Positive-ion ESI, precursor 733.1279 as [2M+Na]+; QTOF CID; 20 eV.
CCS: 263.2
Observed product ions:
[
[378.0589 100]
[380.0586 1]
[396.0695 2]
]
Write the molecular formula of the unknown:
C16H15F2NO4S
